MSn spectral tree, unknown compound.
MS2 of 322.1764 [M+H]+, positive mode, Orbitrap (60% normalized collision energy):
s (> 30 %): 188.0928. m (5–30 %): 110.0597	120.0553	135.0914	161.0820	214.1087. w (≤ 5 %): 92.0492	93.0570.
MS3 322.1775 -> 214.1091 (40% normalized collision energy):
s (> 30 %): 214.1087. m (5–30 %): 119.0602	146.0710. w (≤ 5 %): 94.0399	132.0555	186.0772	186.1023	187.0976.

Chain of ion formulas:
C17H20N7+ -(C6H8N2)-> C11H12N5+
Q: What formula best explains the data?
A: C17H19N7
Q: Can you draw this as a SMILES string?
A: c1ccc(CN2CCN(c3ccc(-n4cccn4)nn3)CC2)nc1
